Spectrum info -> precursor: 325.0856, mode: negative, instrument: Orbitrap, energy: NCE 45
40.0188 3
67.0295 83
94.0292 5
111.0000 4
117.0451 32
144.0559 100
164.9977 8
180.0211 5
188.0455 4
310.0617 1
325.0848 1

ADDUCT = [M-H]-
CANDIDATE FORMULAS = C17H15ClN4O (-1.7 ppm), C20H16F2S (-3.7 ppm), C14H15FN2O6 (+4.5 ppm); 36 CHNOPSFCl formulas within 5 ppm
FORMULA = C17H15ClN4O
RDBE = 12
SMILES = CC(NC(=O)c1ccc(-n2cccn2)nc1)c1ccc(Cl)cc1
